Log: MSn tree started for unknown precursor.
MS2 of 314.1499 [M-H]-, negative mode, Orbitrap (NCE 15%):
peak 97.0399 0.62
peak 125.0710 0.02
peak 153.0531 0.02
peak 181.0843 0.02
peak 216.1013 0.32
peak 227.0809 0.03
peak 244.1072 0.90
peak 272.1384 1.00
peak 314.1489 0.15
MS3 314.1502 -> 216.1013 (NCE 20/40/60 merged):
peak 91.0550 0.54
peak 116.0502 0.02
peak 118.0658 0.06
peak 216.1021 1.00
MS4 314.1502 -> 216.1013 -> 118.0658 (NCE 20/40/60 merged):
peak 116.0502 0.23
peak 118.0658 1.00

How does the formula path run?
C17H20N3O3- -(C4H6N2O)-> C13H14NO2- -(C5H6O2)-> C8H8N-
formula	C17H21N3O3
smiles	C(=O)(NC(Cc1ccccc1)C(=O)Nc1cc(C)on1)C(C)C
